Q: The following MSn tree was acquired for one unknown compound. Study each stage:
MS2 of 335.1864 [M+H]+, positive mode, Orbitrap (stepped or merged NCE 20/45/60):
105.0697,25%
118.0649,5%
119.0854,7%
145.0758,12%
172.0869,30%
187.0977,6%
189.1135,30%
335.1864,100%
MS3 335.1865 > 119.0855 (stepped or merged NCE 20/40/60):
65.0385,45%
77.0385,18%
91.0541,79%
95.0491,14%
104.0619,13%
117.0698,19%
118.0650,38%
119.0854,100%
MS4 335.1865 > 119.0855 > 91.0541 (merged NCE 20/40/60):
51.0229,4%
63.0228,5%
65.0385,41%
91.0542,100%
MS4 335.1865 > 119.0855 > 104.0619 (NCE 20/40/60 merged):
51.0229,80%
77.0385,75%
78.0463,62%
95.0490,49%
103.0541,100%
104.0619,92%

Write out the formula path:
C20H23N4O+ -(C11H12N4O)-> C9H11+ -(C2H4)-> C7H7+
C20H23N4O+ -(C11H12N4O)-> C9H11+ -(CH3)-> C8H8+
{"formula": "C20H22N4O", "smiles": "Cc1ccccc1CCC(=O)NCc1cncc(-c2ccnn2C)c1"}
